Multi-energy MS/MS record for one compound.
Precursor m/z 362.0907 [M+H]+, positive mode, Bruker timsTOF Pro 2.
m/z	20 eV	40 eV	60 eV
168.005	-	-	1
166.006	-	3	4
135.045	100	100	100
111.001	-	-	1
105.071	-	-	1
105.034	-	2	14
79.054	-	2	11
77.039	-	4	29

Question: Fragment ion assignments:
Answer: 135.045 C8H7O2+, 105.034 C7H5O+, 79.054 C6H7+, 77.039 C6H5+
Question: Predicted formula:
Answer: C17H16ClN3O4
Question: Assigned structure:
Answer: NC(=O)c1cc(Cl)ccc1NCC(=O)NCc1ccc2c(c1)OCO2
